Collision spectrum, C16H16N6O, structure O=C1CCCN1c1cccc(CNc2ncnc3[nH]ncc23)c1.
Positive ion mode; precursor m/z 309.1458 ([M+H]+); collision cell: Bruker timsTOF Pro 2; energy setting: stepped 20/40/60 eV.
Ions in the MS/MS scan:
| m/z | rel. int. |
|---|---|
| 174.092 | 100 |
| 309.146 | 99 |
| 146.097 | 21 |
| 118.066 | 11 |
| 91.056 | 10 |
| 119.074 | 8 |
| 130.066 | 8 |
| 131.075 | 8 |
| 129.071 | 4 |
| 132.082 | 4 |
| 117.058 | 4 |
| 105.071 | 3 |
| 144.082 | 2 |
Collision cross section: 170.2
